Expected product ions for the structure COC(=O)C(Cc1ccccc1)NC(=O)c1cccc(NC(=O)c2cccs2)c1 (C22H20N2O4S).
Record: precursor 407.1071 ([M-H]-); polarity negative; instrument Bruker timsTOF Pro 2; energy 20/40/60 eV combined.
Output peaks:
{82.997 : 288, 156.033 : 89, 172.028 : 86, 173.036 : 95, 201.027 : 99, 217.026 : 42, 232.048 : 72, 247.089 : 39, 263.082 : 54, 291.078 : 386, 323.104 : 392, 375.081 : 71, 407.107 : 1000}
Collision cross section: 199.0
